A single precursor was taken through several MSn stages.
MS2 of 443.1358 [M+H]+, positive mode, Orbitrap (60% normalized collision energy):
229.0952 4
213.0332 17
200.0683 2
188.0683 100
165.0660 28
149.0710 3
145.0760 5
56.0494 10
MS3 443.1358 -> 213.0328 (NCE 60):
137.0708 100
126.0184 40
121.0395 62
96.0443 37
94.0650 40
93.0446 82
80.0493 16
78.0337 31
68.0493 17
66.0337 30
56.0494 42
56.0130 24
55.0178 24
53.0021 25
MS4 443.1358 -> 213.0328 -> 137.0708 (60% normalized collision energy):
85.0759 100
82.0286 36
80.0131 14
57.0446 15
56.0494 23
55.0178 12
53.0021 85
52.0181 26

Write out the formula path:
C19H22F3N4O3S+ -(C11H13F3N2)-> C8H9N2O3S+ -(CO2S)-> C7H9N2O+
Formula: C19H21F3N4O3S
Smiles: O=C1NCCCn2cc(S(=O)(=O)N3CCN(c4cccc(C(F)(F)F)c4)CC3)cc21
Name: 8-({4-[3-(TRIFLUOROMETHYL)PHENYL]PIPERAZIN-1-YL}SULFONYL)-1H,2H,3H,4H,5H-PYRROLO[1,2-A][1,4]DIAZEPIN-1-ONE
